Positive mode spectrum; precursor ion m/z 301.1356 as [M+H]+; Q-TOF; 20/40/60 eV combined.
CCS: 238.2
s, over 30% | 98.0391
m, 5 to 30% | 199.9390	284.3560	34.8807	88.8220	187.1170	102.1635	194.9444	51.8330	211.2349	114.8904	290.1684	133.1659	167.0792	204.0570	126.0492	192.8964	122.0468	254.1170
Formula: C17H17FN2O2
Smiles: O=C(Cn1cc(F)ccc1=O)NC(c1ccccc1)C1CC1
